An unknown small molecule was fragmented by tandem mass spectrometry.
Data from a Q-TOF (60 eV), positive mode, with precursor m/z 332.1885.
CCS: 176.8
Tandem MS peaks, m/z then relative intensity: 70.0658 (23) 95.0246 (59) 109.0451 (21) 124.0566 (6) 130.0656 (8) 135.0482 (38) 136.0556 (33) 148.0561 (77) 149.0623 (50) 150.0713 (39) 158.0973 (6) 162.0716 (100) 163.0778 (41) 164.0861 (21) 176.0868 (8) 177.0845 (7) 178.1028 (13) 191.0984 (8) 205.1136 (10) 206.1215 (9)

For [M+H]+ the neutral molecule weighs 332.1885 - 1.0073 = 331.1812.
26 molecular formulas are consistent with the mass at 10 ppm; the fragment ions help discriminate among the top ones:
C17H22FN5O +1.2 ppm, 99%
C16H29NO4S -1.5 ppm, 81%
C12H25N7O2S +6.6 ppm, 92%
m/z 109.0451 fits C7H6F+ from C17H22FN5O but has no sub-formula in C12H25N7O2S.
The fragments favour C17H22FN5O (+1.2 ppm; RDBE 9).
What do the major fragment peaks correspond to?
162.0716 C10H9FN+, loss of C7H14N4O
150.0713 C9H9FN+, loss of C8H14N4O
149.0623 C9H8FN+, loss of C8H15N4O
148.0561 C9H7FN+, loss of C8H16N4O
136.0556 C8H7FN+, loss of C9H16N4O
135.0482 C8H6FN+, loss of C9H17N4O
95.0246 C4H3N2O+, loss of C13H20FN3
Observed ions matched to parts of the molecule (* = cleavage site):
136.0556 *NC(C)c1cc(F)ccc1*
135.0482 *NC(C)c1cc(F)ccc1*
95.0246 *C(=O)c1cc[nH]n1
Confirmed: CC(NC(=O)c1cc[nH]n1)c1cc(F)ccc1N1CCN(C)CC1 (C17H22FN5O).
